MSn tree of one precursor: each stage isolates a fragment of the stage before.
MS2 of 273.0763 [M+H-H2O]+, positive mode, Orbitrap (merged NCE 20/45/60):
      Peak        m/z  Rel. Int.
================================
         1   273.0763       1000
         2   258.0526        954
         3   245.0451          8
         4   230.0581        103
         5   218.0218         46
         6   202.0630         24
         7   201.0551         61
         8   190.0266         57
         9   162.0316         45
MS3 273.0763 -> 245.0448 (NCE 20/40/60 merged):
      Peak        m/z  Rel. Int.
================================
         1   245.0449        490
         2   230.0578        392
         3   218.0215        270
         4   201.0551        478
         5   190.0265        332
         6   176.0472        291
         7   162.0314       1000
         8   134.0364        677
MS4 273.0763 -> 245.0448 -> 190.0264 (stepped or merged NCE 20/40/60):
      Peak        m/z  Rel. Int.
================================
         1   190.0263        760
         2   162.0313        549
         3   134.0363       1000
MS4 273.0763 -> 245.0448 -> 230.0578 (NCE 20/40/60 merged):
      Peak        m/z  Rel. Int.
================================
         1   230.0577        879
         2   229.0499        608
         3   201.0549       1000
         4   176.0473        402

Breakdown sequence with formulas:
C15H13O5+ -(C2H4)-> C13H9O5+ -(C3H3O)-> C10H6O4+
Proposed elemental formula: C15H14O6
Compound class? Naphthopyrans / Naphthopyranones
Annotated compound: O8-Demethylfonsecin B
Assigned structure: COc1cc(O)cc2cc3c(c(O)c12)C(=O)CC(C)(O)O3
